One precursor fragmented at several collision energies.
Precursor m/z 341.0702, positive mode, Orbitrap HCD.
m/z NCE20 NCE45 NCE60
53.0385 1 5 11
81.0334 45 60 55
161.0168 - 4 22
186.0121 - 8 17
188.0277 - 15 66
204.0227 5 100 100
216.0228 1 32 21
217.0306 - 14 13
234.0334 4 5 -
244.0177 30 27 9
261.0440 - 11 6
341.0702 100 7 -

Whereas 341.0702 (C16H13N4O3S+) is the most intense fragment under gentle conditions, 204.0227 (C9H6N3OS+) prevails under harsh ones.
Q: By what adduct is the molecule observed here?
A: [M+H]+
Q: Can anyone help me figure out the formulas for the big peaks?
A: 261.0440 C11H9N4O2S+, 244.0177 C11H6N3O2S+, 216.0228 C10H6N3OS+, 204.0227 C9H6N3OS+, 188.0277 C9H6N3S+, 186.0121 C9H4N3S+, 81.0334 C5H5O+, 53.0385 C4H5+
Q: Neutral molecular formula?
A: C16H12N4O3S
Q: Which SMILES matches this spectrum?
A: O=C(Cn1cnc2c(sc3ncccc32)c1=O)NCc1ccco1
